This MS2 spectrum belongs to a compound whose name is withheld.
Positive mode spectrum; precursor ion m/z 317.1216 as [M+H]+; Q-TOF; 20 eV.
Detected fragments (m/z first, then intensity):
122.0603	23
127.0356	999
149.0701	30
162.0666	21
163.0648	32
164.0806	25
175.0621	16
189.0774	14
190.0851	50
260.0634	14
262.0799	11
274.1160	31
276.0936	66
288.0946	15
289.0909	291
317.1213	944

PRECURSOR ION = C16H15F2N4O+
FORMULA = C16H14F2N4O
SMILES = Cc1noc2ncnc(N(Cc3ccc(F)cc3F)C3CC3)c12
